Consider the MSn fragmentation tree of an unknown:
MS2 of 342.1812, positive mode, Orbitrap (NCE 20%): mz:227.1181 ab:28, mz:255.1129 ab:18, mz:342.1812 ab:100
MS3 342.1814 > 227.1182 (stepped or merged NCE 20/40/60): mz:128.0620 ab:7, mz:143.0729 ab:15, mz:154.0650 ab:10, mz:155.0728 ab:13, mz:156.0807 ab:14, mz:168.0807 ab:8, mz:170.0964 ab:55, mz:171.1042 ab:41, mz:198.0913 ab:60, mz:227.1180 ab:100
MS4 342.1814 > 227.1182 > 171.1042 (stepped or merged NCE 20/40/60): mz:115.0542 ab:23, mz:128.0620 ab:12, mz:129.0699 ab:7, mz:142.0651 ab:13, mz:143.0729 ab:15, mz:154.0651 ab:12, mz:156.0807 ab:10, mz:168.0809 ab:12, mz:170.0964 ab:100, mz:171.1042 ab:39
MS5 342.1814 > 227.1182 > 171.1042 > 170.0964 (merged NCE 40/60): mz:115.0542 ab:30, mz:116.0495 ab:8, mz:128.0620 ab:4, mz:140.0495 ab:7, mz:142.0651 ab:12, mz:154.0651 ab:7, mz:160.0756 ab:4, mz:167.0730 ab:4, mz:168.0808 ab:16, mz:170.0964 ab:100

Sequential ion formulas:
C19H24N3O3+ -(C5H9NO2)-> C14H15N2O+ -(C2H2NO)-> C12H13N+ -(H)-> C12H12N+
{"adduct": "[M+H]+", "formula": "C19H23N3O3", "smiles": "CCc1nc2ccccc2c(C(=O)NCC(=O)N2CCOCC2)c1C"}
